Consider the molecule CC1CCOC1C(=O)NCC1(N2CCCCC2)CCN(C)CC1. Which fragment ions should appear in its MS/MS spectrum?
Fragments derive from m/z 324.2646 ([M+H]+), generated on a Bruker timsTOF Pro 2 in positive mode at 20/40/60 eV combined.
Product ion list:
- 82.0651 33 = C5H8N+
- 84.0808 83 = C5H10N+
- 85.0648 274 = C5H9O+
- 110.0969 262 = C7H12N+
- 196.1335 133 = C11H18NO2+
- 239.1759 999 = C13H23N2O2+
- 324.2653 420 = C18H34N3O2+
Collision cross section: 178.1
